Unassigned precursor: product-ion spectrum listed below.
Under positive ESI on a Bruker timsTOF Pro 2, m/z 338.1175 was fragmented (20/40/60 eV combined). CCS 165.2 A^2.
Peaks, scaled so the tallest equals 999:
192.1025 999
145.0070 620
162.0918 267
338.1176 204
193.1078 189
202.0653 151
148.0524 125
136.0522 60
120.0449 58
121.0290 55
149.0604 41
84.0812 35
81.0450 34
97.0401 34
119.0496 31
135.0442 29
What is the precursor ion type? [M+H]+. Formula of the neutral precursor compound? C15H19N3O4S. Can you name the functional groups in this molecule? sulfonamide, benzene ring, pyrazole. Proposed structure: CCN(CC1COc2ccccc2O1)S(=O)(=O)c1cnn(C)c1.
